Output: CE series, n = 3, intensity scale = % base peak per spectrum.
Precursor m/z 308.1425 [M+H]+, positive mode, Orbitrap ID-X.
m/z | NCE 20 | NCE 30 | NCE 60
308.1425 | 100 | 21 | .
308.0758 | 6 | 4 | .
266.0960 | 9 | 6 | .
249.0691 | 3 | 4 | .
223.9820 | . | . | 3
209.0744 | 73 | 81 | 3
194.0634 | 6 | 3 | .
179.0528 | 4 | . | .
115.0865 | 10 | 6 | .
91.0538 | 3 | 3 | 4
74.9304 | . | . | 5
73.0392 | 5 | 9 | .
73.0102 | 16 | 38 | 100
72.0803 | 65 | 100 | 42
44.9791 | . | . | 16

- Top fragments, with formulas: 209.0744 C10H13N2OS+, 72.0803 C4H10N+, 44.9791 CHS+
- Give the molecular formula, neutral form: C15H21N3O2S
- What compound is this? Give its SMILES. CCCN1CNC(=S)N(c2ccc(C(=O)OCC)cc2)C1
